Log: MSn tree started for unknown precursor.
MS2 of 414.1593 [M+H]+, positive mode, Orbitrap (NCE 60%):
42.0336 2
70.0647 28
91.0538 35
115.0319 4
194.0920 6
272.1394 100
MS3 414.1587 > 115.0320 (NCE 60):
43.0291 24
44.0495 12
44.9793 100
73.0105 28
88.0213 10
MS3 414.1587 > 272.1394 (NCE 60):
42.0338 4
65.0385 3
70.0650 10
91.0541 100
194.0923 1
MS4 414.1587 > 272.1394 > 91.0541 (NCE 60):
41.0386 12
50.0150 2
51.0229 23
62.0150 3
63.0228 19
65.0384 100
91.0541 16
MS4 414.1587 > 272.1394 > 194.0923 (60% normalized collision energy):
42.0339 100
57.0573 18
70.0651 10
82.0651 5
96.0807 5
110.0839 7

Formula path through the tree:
C20H24N5O3S+ -(C16H17N3O3)-> C4H7N2S+
C20H24N5O3S+ -(C5H6N2OS)-> C15H18N3O2+ -(C8H11N3O2)-> C7H7+
C20H24N5O3S+ -(C5H6N2OS)-> C15H18N3O2+ -(C6H6)-> C9H12N3O2+
So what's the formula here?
C20H23N5O3S
Proposed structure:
Cc1csc(NC(=O)CN2CCC3(CC2)NC(=O)N(Cc2ccccc2)C3=O)n1
